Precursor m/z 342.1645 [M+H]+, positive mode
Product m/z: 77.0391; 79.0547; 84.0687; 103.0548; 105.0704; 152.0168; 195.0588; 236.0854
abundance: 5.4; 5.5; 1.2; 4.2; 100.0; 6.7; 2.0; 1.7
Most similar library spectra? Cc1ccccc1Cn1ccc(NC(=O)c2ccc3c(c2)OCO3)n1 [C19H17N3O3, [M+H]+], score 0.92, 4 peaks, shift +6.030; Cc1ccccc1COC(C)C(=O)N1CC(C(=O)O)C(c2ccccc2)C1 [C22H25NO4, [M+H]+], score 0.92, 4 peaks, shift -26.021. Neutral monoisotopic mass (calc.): 341.1562. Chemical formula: C19H23N3OS. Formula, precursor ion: C19H24N3OS+. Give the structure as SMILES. Cc1ccccc1CN1CCN(C(=O)c2csc(C3CC3)n2)CC1. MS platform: Bruker timsTOF Pro 2. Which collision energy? 40 eV. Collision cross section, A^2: 188.2.
